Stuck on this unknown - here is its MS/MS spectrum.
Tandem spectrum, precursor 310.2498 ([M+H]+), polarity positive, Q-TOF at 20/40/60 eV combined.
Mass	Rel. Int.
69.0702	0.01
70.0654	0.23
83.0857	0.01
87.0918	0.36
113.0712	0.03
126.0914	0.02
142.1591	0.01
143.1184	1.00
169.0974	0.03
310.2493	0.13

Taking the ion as [M+H]+, the neutral mass is 310.2498 - 1.0073 = 309.2425 Da.
Within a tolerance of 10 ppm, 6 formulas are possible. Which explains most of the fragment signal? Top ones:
C10H31N9S +0.7 ppm, 37%
C17H31N3O2 +2.9 ppm, 100%
C12H32ClN7 +5.7 ppm, 22%
C10H28FN9O +7.9 ppm, 95%
C12H29F2N7 -8.8 ppm, 37%
Given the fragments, C17H31N3O2 is the most plausible formula (+2.9 ppm; RDBE 4).
Assign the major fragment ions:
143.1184 C7H15N2O+, loss of C10H17NO
113.0712 C5H9N2O+, loss of C12H23NO
87.0918 C4H11N2+, loss of C13H21NO2
70.0654 C4H8N+, loss of C13H24N2O2; pyrrolinium (proline/pyrrolidine immonium)
Substructures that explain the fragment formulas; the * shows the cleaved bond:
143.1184 *NC1CCN(C(=O)CC)C1
87.0918 *NC1CCN(*)C1
70.0654 *C1CCN(*)C1
In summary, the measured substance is CCC(=O)N1CCC(NC(=O)NC(C)CC2CCCCC2)C1, of composition C17H31N3O2.
